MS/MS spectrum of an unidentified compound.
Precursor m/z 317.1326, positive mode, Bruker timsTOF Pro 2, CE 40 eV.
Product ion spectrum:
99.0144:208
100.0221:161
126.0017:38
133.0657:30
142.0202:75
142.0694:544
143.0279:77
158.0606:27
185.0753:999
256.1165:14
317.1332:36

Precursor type [M+H]+; M(neutral) = 317.1326 - 1.0073 = 316.1253 Da.
Mass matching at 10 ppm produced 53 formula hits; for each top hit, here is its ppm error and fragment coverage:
C14H21FN2O3S -1.2 ppm, 98%
C17H20N2O2S +2.5 ppm, 100%
C10H17FN8OS +7.3 ppm, 99%
Taking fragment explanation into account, C17H20N2O2S ranks highest (+2.5 ppm; RDBE 9).
Key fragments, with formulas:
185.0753 C8H13N2OS+, loss of C9H8O
143.0279 C5H7N2OS+, loss of C12H14O
142.0694 C7H12NS+, loss of C10H9NO2
142.0202 C5H6N2OS+, loss of C12H15O
126.0017 C5H4NOS+, loss of C12H17NO
100.0221 C4H6NS+, loss of C13H15NO2
99.0144 C4H5NS+, loss of C13H16NO2
Proposed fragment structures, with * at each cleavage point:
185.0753 *NC(=O)c1cnc(CC(C)C)s1
143.0279 *Cc1ncc(C(=O)N*)s1
142.0694 *c1cnc(CC(C)C)s1
142.0202 *Cc1ncc(C(=O)N*)s1
The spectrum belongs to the C17H20N2O2S compound CC(C)Cc1ncc(C(=O)NC2c3ccccc3CC2O)s1.
